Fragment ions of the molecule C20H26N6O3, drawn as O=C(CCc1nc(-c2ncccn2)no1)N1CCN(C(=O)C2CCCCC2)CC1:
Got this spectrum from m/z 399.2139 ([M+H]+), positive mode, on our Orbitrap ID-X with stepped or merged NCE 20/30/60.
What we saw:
{"mz": [55.018, 55.054, 83.085, 87.092, 97.039, 98.060, 121.051, 175.061, 203.056, 289.141, 399.214],
 "I": [0.03, 0.31, 0.38, 0.24, 0.03, 0.02, 0.57, 0.08, 0.15, 1.00, 0.13],
 "label": ["C3H3O+", "C4H7+", "C6H11+", "C4H11N2+", "C4H5N2O+", "C5H8NO+", "C5H5N4+", "C8H7N4O+", "C9H7N4O2+", "C13H17N6O2+", "C20H27N6O3+"]}
